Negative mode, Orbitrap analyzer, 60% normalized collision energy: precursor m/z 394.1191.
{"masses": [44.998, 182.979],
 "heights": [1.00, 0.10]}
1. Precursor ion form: [M+HCOO]-
2. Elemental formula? C15H19N5O3S
3. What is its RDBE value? 9
4. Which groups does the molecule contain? amide, alcohol, piperazine, thiophene
5. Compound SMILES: CC(O)C(=O)N1CCN(C(=O)c2cn(Cc3cccs3)nn2)CC1
